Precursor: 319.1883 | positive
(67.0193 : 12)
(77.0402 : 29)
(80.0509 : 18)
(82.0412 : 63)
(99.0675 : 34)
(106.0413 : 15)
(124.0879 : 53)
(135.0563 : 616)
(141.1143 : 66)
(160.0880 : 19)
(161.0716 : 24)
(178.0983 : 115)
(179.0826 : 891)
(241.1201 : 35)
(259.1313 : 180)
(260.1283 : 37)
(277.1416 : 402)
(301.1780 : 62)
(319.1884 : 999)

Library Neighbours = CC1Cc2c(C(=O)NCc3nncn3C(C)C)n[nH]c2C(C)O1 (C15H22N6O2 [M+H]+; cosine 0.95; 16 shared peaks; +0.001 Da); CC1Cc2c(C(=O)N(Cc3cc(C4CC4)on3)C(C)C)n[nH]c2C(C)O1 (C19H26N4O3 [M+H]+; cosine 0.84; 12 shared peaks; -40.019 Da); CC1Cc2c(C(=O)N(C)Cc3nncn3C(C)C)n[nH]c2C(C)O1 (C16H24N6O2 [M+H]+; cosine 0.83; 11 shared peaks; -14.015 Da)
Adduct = [M+H]+
Formula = C15H22N6O2
Fragments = 277.1416 C12H17N6O2+; 179.0826 C9H11N2O2+; 135.0563 C7H7N2O+
Groups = amide, pyrazole
Smiles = CC1Cc2c(C(=O)NCc3ncnn3C(C)C)n[nH]c2C(C)O1
Instrument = Bruker timsTOF Pro 2
Collision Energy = 20/40/60 eV combined
Ccs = 182.8
